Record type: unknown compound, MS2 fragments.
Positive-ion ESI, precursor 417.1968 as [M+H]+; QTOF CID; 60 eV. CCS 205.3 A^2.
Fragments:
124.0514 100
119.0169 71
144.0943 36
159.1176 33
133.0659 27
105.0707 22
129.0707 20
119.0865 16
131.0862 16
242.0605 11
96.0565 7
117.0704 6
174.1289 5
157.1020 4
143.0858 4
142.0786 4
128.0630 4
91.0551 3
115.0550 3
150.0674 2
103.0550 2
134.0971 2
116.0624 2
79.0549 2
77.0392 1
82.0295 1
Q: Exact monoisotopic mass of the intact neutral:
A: 416.1882
Q: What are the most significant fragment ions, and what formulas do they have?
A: 159.1176 C12H15+; 144.0943 C11H12+; 124.0514 C5H6N3O+; 119.0169 C4H7O2S+; 105.0707 C8H9+
Q: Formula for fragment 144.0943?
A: C11H12+
Q: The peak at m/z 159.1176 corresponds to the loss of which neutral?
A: C9H14N4O3S
Q: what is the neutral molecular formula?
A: C21H28N4O3S
Q: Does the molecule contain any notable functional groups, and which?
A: urea, benzene ring, pyrrolidine, pyrazole
Q: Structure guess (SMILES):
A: Cc1cc(C)cc(C2CCN(C(=O)Nc3cc(C)nn3C3CCS(=O)(=O)C3)C2)c1
